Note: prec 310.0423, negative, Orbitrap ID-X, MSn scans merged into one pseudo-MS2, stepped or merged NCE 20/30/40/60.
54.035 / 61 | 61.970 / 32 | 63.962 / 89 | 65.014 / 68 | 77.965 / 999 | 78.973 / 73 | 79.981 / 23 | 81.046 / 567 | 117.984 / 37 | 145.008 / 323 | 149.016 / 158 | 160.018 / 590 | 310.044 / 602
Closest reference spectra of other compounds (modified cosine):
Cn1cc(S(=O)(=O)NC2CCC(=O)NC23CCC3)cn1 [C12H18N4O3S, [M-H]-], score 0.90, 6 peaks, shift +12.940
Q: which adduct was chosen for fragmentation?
[M-H]-
Which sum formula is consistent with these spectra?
C13H14ClN3O2S
Groups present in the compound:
sulfonamide, benzene ring, pyrazole, aryl chloride
Structure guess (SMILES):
Cn1cc(S(=O)(=O)NC2CCc3c(Cl)cccc32)cn1
